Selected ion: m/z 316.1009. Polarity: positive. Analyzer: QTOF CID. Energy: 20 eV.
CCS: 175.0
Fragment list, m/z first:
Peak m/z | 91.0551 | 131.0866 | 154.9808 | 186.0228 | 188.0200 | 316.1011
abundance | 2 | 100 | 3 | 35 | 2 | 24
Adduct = [M+H]+
Candidate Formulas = C10H17N7OS2 (+0.1 ppm), C7H13ClF3N9 (+0.5 ppm), C17H17NO3S (+2.3 ppm), C11H19F2NO5S (-5.0 ppm); 50 CHNOPSFCl formulas within 10 ppm
Formula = C17H17NO3S
Fragments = 186.0228 C7H8NO3S+, 154.9808 C6H3O3S+, 131.0866 C10H11+
Smiles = CN(C(=O)c1ccc(C(=O)O)s1)C1CCc2ccccc2C1
